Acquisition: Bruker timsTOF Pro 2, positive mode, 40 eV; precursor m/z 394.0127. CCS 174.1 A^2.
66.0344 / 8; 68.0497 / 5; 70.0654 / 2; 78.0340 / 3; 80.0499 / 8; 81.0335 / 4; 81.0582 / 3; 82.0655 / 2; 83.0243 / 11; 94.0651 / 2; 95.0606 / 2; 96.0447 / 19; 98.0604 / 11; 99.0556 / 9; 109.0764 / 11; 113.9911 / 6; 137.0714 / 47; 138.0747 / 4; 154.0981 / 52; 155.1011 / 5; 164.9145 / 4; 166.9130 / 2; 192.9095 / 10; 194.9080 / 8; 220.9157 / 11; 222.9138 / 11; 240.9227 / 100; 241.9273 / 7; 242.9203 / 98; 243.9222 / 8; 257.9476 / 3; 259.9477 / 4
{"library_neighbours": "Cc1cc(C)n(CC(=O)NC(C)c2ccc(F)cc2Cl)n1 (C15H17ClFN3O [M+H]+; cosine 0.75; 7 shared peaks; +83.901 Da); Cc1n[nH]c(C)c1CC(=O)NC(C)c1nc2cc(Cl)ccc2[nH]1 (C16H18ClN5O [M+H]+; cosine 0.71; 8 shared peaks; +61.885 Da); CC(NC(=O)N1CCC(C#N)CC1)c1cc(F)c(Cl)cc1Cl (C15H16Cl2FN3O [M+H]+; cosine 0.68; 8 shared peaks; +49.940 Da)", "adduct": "[M+H]+", "neutral_mass": "393.0048", "formula": "C12H11BrF3N5O2", "precursor_ion": "C12H12BrF3N5O2+", "rdbe": "8", "smiles": "Cc1noc(CC2(NC(=O)c3n[nH]c(C(F)(F)F)c3Br)CC2)n1"}
